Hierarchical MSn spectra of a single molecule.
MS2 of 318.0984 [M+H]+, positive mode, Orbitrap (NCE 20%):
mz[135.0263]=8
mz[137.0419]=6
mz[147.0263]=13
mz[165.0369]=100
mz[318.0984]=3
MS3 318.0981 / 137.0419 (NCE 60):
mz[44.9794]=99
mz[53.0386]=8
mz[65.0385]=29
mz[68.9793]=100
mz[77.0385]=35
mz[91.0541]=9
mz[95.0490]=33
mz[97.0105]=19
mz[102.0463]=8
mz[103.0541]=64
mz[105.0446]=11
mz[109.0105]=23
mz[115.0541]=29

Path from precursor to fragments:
C17H20NOS2+, minus C9H11NOS gives C8H9S+
{"formula": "C17H19NOS2", "smiles": "CCSc1ccccc1C(=O)NCC1(c2ccsc2)CC1"}
